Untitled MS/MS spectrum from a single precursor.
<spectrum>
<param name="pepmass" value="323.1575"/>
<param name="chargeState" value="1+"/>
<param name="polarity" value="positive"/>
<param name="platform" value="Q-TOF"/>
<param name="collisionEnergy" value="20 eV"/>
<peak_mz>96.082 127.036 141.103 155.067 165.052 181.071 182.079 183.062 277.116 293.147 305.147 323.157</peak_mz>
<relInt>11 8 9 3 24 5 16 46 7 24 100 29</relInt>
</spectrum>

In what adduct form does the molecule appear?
[M+H]+
If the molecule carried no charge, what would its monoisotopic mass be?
322.1493
Elemental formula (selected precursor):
C17H21F2N2O2+
Product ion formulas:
305.147 C17H19F2N2O+, 183.062 C10H9F2O+, 165.052 C10H7F2+
Can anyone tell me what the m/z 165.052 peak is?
C10H7F2+
Which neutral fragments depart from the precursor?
H2O (water) to 305.147
Formula:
C17H20F2N2O2
From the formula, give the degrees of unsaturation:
8
Can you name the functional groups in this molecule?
amide, nitrile, benzene ring, aryl fluoride
Q: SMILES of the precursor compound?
CCC(C#N)(CC)C(=O)NC1CCOC1c1ccc(F)c(F)c1
Compound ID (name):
rac-2-cyano-N-[(2R,3S)-2-(3,4-difluorophenyl)oxolan-3-yl]-2-ethylbutanamide
